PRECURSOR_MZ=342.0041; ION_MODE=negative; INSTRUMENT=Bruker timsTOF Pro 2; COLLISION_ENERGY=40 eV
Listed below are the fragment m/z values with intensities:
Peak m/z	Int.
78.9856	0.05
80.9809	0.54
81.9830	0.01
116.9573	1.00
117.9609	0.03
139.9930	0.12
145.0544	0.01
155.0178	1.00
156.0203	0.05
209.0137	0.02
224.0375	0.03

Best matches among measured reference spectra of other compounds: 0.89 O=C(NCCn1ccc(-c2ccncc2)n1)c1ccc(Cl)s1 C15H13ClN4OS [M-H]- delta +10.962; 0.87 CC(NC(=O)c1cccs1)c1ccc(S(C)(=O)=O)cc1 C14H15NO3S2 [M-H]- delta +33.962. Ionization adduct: [M-H]-. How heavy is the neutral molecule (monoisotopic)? 343.0104. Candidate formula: C14H14ClNO3S2. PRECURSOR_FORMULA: C14H13ClNO3S2-. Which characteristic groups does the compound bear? amide; sulfone; benzene ring; thiophene; aryl chloride. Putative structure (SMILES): s1c(Cl)ccc1C(=O)NC(C)c1ccc(S(C)(=O)=O)cc1.
